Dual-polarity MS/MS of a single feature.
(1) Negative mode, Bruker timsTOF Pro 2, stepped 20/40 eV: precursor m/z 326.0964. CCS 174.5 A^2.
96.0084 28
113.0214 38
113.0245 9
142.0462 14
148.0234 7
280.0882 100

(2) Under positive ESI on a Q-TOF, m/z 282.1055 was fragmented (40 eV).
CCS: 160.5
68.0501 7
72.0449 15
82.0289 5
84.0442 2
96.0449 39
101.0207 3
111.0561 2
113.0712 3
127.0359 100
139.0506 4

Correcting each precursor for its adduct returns 281.0982 from 326.0964 as [M+HCOO]-, 281.0982 from 282.1055 as [M+H]+.
{"formula": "C13H13F2N3O2", "fragments": "from the [M+HCOO]- precursor, 280.0882 C13H12F2N3O2-, 142.0462 C7H6F2N-, 113.0214 C6H3F2-", "smiles": "Cc1cc(CNC(=O)NCc2cc(F)ccc2F)on1", "name": "1-[(2,5-difluorophenyl)methyl]-3-[(3-methyl-1,2-oxazol-5-yl)methyl]urea"}
